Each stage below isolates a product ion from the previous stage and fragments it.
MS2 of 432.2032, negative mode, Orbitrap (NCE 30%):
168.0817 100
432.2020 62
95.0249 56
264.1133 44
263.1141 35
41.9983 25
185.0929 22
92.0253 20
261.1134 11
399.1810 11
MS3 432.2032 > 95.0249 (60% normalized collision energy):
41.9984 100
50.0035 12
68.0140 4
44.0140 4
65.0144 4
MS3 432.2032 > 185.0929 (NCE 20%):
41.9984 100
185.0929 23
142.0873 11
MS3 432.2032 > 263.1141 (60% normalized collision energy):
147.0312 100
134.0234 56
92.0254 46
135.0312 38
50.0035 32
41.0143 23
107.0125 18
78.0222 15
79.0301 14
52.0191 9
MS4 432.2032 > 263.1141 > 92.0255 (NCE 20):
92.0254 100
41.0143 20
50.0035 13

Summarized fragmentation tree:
C24H26N5O3- -(C16H13N3)-> C8H13N2O3-
C24H26N5O3- -(C12H11N)-> C12H15N4O3- -(C8H13NO3)-> C4H2N3-
ADDUCT	[M-H]-
FORMULA	C24H27N5O3
CLASS	Organoheterocyclic compounds > Diazines > Pyrimidines and pyrimidine derivatives
SMILES	O=C(CCCCCCNC(=O)c1cnc(N(c2ccccc2)c2ccccc2)nc1)NO
